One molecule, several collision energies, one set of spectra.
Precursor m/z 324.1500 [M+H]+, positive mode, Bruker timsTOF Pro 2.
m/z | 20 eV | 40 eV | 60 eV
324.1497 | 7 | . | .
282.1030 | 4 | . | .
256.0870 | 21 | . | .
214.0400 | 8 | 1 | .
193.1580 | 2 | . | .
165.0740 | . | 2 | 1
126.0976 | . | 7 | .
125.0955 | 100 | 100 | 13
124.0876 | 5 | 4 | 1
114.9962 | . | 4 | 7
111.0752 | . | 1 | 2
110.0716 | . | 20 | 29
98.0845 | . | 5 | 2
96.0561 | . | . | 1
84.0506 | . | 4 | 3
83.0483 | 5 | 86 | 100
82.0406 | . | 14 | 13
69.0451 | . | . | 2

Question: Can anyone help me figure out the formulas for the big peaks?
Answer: 256.0870 C9H14N5O2S+, 110.0716 C5H8N3+, 82.0406 C3H4N3+
Question: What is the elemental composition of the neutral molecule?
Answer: C14H21N5O2S
Question: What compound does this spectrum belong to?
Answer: 1-(cyclobutylmethyl)-N-[1-(propan-2-yl)-1H-pyrazol-4-yl]-1H-pyrazole-5-sulfonamide
Question: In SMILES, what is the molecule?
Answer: CC(C)n1cc(NS(=O)(=O)c2ccnn2CC2CCC2)cn1
